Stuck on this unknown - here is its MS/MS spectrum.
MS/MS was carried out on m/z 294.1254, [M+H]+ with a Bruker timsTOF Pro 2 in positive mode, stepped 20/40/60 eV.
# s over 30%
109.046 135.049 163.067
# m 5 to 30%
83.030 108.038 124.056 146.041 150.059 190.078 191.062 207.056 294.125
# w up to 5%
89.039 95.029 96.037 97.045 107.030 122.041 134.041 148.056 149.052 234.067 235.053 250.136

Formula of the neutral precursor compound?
C14H16FN3O3
Structure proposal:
CCCNC(=O)Cn1c(Cc2ccc(F)cc2)noc1=O
